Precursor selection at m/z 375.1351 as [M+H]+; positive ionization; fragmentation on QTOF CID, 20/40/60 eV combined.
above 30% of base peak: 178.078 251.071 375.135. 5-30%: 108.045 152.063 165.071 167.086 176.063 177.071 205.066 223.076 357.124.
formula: C22H18N2O4
smiles: O=C(NCc1cccc(=O)[nH]1)c1ccc2c(c1)CC(c1ccccc1)OC2=O
name: 1-oxo-N-[(6-oxo-1,6-dihydropyridin-2-yl)methyl]-3-phenyl-3,4-dihydro-1H-2-benzopyran-6-carboxamide
